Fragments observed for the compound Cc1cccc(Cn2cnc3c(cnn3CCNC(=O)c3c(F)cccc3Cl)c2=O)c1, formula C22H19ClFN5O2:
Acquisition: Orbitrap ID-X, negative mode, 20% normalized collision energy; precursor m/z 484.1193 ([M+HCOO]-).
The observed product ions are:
mz 44.9976 intensity 100
mz 128.9908 intensity 17 C6H3ClF-
mz 239.0941 intensity 4 C13H11N4O-
mz 308.1155 intensity 34 C16H14N5O2-
mz 326.1258 intensity 5
